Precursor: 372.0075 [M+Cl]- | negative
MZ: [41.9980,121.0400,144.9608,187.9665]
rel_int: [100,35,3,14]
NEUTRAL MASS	337.0385
FORMULA	C15H13Cl2N3O2
FRAGMENTS	41.9980 CNO-
SMILES	O=C(NCCNC(=O)c1ccc(Cl)c(Cl)c1)c1ccncc1
INSTRUMENT	Orbitrap ID-X
COLLISION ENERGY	60% (normalized)
